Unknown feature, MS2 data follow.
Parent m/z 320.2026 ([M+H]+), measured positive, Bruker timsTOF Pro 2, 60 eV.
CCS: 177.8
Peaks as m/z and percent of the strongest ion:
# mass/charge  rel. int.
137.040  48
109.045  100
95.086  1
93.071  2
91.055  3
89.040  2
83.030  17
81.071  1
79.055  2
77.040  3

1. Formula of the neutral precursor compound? C19H26FNO2
2. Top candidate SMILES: Cc1ccc(C(=O)N2CCCC2C2CC(C)CCC2O)cc1F
3. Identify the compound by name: 2-[1-(3-fluoro-4-methylbenzoyl)pyrrolidin-2-yl]-4-methylcyclohexan-1-ol
